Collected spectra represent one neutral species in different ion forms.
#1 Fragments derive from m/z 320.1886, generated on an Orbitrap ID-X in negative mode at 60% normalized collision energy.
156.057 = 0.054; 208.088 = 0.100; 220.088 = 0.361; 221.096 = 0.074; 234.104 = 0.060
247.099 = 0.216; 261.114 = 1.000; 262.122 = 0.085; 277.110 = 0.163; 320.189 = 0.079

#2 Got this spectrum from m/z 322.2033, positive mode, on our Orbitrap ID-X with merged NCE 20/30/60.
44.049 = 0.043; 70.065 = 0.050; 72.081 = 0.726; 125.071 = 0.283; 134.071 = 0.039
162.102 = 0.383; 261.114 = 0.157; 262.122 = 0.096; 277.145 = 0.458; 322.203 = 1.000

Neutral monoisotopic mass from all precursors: 321.1959 from 320.1886 as [M-H]-; 321.1960 from 322.2033 as [M+H]+.
Predicted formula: C19H23N5. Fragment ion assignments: from the [M+H]+ precursor, 277.145 C17H17N4+; 262.122 C16H14N4+; 261.114 C16H13N4+; 72.081 C4H10N+; 70.065 C4H8N+. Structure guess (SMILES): CC(C)c1cc(NCCN(C)C)n2c(nc3ccccc32)c1C#N.
